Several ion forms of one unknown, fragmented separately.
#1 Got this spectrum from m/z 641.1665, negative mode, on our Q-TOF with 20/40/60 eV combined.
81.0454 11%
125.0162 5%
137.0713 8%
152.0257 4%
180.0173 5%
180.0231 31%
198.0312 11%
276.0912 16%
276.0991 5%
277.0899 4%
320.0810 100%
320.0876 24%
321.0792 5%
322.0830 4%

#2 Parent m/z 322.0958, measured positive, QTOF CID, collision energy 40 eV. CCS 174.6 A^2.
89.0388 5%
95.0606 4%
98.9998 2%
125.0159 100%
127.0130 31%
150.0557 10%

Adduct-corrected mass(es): 321.0869 from 641.1665 as [2M-H]-, 321.0885 from 322.0958 as [M+H]+.
So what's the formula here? C15H16ClN3O3
Major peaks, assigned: from the [2M-H]- precursor, 320.0810 C15H15ClN3O3-; 276.0912 C14H15ClN3O-; 180.0231 C9H7ClNO-; 137.0713 C7H9N2O-; 81.0454 C4H5N2-
Please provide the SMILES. Cc1cnn(CC(=O)N(CC(=O)O)Cc2ccc(Cl)cc2)c1
